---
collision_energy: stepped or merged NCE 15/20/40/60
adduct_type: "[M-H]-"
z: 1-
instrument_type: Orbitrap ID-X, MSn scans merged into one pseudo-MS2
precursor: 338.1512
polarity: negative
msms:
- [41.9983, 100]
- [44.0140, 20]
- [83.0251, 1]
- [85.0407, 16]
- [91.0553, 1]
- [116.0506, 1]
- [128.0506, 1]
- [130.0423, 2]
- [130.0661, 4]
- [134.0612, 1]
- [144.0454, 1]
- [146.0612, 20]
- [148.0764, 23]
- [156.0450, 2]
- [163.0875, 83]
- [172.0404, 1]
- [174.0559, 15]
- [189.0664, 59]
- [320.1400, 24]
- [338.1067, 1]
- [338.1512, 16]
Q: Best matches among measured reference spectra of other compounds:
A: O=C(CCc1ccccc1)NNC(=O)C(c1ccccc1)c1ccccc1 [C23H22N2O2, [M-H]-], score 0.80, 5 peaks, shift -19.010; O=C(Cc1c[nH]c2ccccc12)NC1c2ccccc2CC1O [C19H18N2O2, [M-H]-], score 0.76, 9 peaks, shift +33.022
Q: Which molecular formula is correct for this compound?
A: C19H21N3O3
Q: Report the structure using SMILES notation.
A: O=C(NCCNC(=O)c1ccccc1)NC1c2ccccc2CC1O
